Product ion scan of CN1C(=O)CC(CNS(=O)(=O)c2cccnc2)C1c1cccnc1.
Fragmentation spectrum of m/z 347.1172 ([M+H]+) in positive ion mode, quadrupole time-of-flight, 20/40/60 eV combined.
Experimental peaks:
strong (>30%): 177.103 [C10H13N2O+] 347.117 [C16H19N4O3S+]
medium (5-30%): 78.034 [C5H4N+] 117.057 [C8H7N+] 118.066 [C8H8N+] 120.081 [C8H10N+] 130.066 [C9H8N+] 132.081 [C9H10N+] 141.996 [C5H4NO2S+] 146.060 [C9H8NO+] 175.087 [C10H11N2O+]
weak (<5%): 80.050 [C5H6N+] 91.055 147.092 [C9H11N2+] 158.060 [C10H8NO+] 171.022 [C6H7N2O2S+] 189.102 [C11H13N2O+]
Collision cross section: 182.7
